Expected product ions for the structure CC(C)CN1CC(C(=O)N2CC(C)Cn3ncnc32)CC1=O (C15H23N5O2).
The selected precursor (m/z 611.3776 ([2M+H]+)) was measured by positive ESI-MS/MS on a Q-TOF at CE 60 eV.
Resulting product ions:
TALL (>30%): [139.0979 193.1088 221.1034 306.1935]
MEDIUM (5-30%): [86.0964 112.0399 168.1024 205.1088]
